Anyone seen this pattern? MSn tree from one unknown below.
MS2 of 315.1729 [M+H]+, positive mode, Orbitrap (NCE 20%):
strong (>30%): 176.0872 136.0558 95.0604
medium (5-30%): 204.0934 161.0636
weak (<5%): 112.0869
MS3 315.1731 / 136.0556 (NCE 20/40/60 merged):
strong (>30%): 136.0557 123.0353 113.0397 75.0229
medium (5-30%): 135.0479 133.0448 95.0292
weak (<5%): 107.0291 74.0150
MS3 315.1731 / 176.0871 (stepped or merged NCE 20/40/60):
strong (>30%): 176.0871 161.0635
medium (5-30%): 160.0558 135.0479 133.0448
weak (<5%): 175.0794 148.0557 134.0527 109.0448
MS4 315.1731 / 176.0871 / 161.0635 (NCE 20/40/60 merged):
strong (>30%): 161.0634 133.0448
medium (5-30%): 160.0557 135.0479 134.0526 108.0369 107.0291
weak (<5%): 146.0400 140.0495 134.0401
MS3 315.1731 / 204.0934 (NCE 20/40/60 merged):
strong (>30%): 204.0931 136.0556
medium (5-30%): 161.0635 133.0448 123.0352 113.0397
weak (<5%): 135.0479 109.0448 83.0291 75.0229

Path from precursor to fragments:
C16H20FN6+, minus C5H9N3 gives C11H11FN3+
Formula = C16H19FN6
Smiles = c1cc(-n2nnc(C(C)NCc3cnn(C)c3)c2C)ccc1F
